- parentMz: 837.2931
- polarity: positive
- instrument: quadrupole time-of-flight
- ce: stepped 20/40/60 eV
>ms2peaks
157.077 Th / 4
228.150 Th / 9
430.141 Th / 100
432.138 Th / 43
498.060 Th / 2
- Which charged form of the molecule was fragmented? [2M+Na]+
- Which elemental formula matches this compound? C22H22ClN5O
- Proposed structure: n1nc(-c2ccccc2Cl)oc1CN(CCC)Cc1ccn(-c2ccccc2)n1
